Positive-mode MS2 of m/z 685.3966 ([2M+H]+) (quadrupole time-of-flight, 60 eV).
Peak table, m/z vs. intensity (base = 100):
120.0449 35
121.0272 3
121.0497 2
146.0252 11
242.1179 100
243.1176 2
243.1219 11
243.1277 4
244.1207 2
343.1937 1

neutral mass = 342.1943
formula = C20H26N2O3
precursor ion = C40H53N4O6+
name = 4-[2-(cyclohex-1-en-1-yl)acetamido]-N-(oxan-4-yl)benzamide
smiles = O=C(CC1=CCCCC1)Nc1ccc(C(=O)NC2CCOCC2)cc1
